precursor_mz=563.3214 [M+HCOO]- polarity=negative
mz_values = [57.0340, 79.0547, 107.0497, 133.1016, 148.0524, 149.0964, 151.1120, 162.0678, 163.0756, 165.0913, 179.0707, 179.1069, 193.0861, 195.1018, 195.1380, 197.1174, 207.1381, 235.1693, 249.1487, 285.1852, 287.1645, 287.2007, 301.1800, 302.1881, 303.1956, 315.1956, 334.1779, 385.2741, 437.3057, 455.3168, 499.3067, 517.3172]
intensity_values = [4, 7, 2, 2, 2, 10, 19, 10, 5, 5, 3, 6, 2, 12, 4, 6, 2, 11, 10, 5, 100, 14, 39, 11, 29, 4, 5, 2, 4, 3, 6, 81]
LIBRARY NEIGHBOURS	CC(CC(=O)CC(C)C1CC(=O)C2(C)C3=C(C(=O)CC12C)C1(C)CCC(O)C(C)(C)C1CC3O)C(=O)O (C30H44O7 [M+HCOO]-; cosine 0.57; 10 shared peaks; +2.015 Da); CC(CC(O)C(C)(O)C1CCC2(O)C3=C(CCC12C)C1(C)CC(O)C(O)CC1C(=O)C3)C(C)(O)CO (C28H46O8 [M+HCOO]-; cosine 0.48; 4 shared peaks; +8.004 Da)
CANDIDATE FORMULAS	C19H48ClN8O4P (+1.4 ppm), C30H46O7 (-2.2 ppm), C21H43ClN10O3 (+4.6 ppm); 67 CHNOPSFCl formulas within 5 ppm
FORMULA	C30H46O7
PRECURSOR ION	C31H47O9-
FRAGMENTS	517.3172 C30H45O7-, 303.1956 C19H27O3-, 301.1800 C19H25O3-, 287.1645 C18H23O3-, 151.1120 C10H15O-
RDBE	8
NP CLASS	Terpenoids; Triterpenoids; Lanostane, Tirucallane and Euphane triterpenoids
GROUPS	carboxylic acid, ketone, alcohol, steroid-type tetracycle
SMILES	C12CC(O)C3=C(C(=O)CC4(C)C(C(C)CC(=O)CC(C)C(=O)O)CC(O)C34C)C1(C)CCC(O)C2(C)C
NAME	Ganoderic Acid C2
MAIN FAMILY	Ganodermataceae
INSTRUMENT	Orbitrap ID-X
COLLISION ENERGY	merged NCE 15/20/60
